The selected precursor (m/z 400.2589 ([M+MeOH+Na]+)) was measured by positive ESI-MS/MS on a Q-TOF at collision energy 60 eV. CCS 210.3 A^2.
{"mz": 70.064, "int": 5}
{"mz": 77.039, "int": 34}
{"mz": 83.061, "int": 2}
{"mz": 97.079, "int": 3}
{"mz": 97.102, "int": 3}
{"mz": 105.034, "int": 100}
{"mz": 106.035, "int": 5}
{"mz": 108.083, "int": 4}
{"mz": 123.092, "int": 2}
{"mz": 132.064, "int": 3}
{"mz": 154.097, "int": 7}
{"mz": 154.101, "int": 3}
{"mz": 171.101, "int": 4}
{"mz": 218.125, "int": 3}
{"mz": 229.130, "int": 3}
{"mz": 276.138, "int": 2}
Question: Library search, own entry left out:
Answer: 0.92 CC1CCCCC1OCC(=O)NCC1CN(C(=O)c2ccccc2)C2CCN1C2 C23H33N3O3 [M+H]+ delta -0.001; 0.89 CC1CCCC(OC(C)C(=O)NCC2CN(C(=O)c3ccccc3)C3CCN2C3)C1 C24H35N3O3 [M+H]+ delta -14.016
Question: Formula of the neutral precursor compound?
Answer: C20H31N3O2
Question: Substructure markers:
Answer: 77.039 = phenyl
Question: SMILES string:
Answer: COc1ccccc1N1CCN(CCC(=O)NC2CCCCC2)CC1
